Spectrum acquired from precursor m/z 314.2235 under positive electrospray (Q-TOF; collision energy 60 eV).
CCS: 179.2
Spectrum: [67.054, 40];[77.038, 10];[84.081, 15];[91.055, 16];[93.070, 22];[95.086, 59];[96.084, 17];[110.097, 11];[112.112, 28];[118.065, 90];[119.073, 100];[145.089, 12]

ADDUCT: [M+H]+
FORMULA: C19H27N3O
SMILES: CC(CNC(=O)N1CCCC2(CC2)C1)N1CCc2ccccc21
